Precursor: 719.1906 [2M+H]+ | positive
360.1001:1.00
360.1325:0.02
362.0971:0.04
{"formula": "C19H18ClNO4", "instrument": "Bruker timsTOF Pro 2", "collision_energy": "20 eV", "ccs": "288.7"}
